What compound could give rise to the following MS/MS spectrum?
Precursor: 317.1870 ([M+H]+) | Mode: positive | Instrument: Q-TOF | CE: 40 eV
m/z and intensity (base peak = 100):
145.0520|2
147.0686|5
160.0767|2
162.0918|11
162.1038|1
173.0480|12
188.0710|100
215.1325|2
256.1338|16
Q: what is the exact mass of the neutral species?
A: 316.1787
Q: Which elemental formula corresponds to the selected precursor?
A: C18H25N2O3+
Q: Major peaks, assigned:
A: 256.1338 C16H18NO2+; 188.0710 C11H10NO2+; 162.0918 C10H12NO+
Q: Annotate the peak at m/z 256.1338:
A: C16H18NO2+
Q: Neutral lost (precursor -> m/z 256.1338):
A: C2H7NO
Q: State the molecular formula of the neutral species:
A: C18H24N2O3
Q: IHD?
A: 8
Q: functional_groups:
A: amide; alcohol; methoxy; benzene ring; indole
Q: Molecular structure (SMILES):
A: COc1ccc2c(c1)c(C(=O)NCCO)c(C)n2C1CCCC1
